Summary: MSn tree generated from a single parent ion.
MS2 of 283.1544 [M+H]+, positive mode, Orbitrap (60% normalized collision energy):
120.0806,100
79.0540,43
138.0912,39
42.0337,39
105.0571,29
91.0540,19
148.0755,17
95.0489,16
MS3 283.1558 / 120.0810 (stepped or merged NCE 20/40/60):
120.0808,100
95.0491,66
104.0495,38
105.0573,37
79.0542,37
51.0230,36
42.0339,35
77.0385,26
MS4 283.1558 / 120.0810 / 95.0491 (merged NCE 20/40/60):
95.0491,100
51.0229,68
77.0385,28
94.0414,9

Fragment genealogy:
C16H19N4O+, minus C8H9N3O gives C8H10N+
Question: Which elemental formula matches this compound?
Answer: C16H18N4O
Question: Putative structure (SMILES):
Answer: CN(C)c1cccc(C(=O)Nc2nccnc2C2CC2)c1
